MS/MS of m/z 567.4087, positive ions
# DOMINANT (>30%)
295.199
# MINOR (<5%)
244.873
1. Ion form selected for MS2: [2M+Na]+
2. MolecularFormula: C14H28N2O3
3. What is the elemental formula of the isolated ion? C28H56N4NaO6+
4. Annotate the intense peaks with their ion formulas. 295.199 C14H28N2NaO3+
5. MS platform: Bruker timsTOF Pro 2
6. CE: 40 eV
7. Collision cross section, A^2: 271.1
